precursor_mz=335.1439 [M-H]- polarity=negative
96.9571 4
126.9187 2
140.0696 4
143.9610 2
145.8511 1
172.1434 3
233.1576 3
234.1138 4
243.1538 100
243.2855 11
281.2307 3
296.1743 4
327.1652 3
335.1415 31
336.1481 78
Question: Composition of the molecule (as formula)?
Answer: C17H24N2O3S
Question: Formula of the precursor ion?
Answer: C17H23N2O3S-
Question: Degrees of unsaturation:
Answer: 7
Question: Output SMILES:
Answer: CC(C)=C(C)CC(=O)Nc1ccc(C)c(N2CCCS2(=O)=O)c1
Question: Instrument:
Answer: Bruker timsTOF Pro 2
Question: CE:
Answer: 20 eV
Question: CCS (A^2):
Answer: 207.2
